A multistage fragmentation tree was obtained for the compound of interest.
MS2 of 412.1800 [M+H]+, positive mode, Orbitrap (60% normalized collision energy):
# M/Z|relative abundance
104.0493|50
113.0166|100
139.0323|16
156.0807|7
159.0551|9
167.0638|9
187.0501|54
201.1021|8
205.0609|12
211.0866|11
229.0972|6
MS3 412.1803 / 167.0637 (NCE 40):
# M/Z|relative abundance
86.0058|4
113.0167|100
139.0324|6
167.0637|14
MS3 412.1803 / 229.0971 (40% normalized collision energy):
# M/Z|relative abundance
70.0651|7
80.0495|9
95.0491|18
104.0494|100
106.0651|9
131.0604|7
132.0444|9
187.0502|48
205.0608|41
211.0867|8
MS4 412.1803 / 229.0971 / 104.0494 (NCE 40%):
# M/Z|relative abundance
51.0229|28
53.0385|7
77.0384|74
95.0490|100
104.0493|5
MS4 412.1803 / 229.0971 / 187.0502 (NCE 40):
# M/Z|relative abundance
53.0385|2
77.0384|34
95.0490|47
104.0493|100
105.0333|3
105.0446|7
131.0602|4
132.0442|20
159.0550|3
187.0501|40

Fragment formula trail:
C21H26N5O2S+, minus C13H15N3O2 gives C8H11N2S+
C21H26N5O2S+, minus C8H13N3S gives C13H13N2O2+, minus C3H6 gives C10H7N2O2+
formula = C21H25N5O2S
name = 1-phenyl-4-propoxy-N-[1-(1,3-thiazol-2-yl)piperidin-4-yl]-1H-pyrazole-3-carboxamide
smiles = CCCOc1cn(-c2ccccc2)nc1C(=O)NC1CCN(c2nccs2)CC1
